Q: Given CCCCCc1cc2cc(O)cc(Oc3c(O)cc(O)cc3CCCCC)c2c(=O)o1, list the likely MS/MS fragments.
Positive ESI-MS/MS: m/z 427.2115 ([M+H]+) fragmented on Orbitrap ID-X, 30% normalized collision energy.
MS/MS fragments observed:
<peaks>
95.0854; 12 "C7H11+"
123.0440; 24 "C7H7O2+"
179.1070; 12 "C11H15O2+"
192.0419; 39 "C10H8O4+"
230.0941; 26 "C14H14O3+"
248.1046; 79 "C14H16O4+"
249.1124; 53 "C14H17O4+"
261.1122; 15
339.1231; 23 "C20H19O5+"
357.1335; 68 "C20H21O6+"
381.2063; 9 "C24H29O4+"
427.2122; 100 "C25H31O6+"
</peaks>
